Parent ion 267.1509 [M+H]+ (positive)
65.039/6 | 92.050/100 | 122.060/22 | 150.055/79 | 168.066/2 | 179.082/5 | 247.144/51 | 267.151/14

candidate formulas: C14H19FN2O2 (+2.1 ppm), C13H24ClFO2 (-4.7 ppm), C14H22N2OS (-6.2 ppm), C9H22N4O3S (+8.9 ppm); 12 CHNOPSFCl formulas within 10 ppm
formula: C14H19FN2O2
precursor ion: C14H20FN2O2+
fragments: 247.144 C14H19N2O2+; 179.082 C9H11N2O2+; 150.055 C8H8NO2+; 122.060 C7H8NO+; 92.050 C6H6N+
smiles: COc1cc(C)cnc1C(=O)N1CCCC(C)(F)C1
instrument: Bruker timsTOF Pro 2
collision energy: stepped 20/40/60 eV
